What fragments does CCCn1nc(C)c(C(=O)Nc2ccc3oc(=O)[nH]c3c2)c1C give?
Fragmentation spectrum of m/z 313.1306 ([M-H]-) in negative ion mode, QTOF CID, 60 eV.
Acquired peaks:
- W ≤ 5 %: 183.0211	159.0193	120.0323	119.0238	91.0300
- M 5–30 %: 134.0248	121.0401	95.0619
- S > 30 %: 175.0151	149.0360	148.0279
